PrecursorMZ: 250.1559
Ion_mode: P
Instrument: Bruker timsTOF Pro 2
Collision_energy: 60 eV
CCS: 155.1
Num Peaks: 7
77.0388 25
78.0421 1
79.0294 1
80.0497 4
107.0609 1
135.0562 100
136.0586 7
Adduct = [M+H]+
Formula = C13H19N3O2
Precursor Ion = C13H20N3O2+
Smiles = O=C(c1n[nH]c2c1CCC2)N1CCCC(O)CC1
